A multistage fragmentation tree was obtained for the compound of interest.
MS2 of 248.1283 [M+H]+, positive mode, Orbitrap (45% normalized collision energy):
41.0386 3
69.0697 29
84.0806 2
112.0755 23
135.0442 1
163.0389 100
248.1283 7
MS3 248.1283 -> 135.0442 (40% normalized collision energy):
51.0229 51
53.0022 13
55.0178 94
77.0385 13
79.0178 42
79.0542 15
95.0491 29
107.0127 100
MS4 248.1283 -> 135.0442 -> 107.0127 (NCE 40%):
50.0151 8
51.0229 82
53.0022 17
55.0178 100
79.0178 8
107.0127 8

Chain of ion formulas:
C14H18NO3+ -(C6H11NO)-> C8H7O2+ -(C2H4)-> C6H3O2+
Formula: C14H17NO3
Class: N-acylpiperidines
Smiles: O=C(c1ccc2c(c1)OCCO2)N1CCCCC1
